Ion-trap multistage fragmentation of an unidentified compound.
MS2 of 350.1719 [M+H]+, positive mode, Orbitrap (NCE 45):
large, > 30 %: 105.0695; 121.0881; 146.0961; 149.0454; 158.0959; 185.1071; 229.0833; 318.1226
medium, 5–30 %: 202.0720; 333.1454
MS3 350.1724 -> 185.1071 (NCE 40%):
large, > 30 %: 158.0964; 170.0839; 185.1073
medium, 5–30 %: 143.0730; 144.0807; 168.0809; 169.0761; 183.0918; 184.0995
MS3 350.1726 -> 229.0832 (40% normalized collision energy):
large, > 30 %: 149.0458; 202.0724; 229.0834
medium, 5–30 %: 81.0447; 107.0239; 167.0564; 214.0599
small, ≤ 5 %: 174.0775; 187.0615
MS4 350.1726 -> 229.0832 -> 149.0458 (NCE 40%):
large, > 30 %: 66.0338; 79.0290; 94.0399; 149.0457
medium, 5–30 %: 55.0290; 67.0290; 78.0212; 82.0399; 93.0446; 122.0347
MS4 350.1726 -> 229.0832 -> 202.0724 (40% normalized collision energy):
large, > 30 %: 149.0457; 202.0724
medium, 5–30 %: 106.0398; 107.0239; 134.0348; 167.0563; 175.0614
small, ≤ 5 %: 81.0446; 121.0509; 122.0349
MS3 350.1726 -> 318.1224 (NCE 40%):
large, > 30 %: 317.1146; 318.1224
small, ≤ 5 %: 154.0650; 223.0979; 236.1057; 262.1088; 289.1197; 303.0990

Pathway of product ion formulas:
C18H20N7O+ -(C6H7N5O)-> C12H13N2+
C18H20N7O+ -(C8H11N)-> C10H9N6O+ -(C4H4N2)-> C6H5N4O+
C18H20N7O+ -(C8H11N)-> C10H9N6O+ -(CHN)-> C9H8N5O+
C18H20N7O+ -(CH6N)-> C17H14N6O+
Neutral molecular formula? C18H19N7O
Which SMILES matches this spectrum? n1c(Nc2cnn(-c3cc(C)ccc3C)c2C)[nH]c(=O)c2cnn(C)c12
